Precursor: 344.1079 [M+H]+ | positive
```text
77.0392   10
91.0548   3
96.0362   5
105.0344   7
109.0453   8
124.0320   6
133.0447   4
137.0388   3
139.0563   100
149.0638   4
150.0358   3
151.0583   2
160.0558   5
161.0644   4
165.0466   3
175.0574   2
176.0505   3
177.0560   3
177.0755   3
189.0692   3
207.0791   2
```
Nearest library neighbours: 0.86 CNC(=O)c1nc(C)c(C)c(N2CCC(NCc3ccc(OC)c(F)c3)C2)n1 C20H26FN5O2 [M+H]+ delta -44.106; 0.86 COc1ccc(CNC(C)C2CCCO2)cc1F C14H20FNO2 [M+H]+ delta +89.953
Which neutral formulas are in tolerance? C14H24ClF2NS2 (-0.2 ppm), C14H18FN3O4S (+1.2 ppm), C16H16F3NO4 (-7.3 ppm), C11H22FN3O4S2 (-8.6 ppm); 75 CHNOPSFCl formulas within 10 ppm
Top-ranked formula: C14H18FN3O4S
Fragment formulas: 139.0563 C8H8FO+; 109.0453 C7H6F+; 96.0362 C6H5F+
Which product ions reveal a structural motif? 109.0453 = fluorobenzyl
Please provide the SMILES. O=S(=O)(Cc1ccc(OC)c(F)c1)c1nnc(CO)n1CCC
Annotated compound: {5-[(3-fluoro-4-methoxyphenyl)methanesulfonyl]-4-propyl-4H-1,2,4-triazol-3-yl}methanol
Which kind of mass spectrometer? Bruker timsTOF Pro 2
CE: 60 eV
Collision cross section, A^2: 173.4
